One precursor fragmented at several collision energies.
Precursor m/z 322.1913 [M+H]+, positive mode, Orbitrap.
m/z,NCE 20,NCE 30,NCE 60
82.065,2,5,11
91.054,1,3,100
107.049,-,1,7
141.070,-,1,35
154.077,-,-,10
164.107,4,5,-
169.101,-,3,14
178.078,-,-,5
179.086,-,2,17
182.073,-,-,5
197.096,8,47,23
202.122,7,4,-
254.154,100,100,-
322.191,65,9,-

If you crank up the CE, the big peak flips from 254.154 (C17H20NO+) to 91.054 (C7H7+).
- Major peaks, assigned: 254.154 C17H20NO+, 197.096 C14H13O+, 179.086 C14H11+, 169.101 C13H13+, 154.077 C12H10+, 91.054 C7H7+
- Determine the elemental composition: C20H23N3O
- Can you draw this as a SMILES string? c1ccc(COc2cccc(CNCCCn3ccnc3)c2)cc1
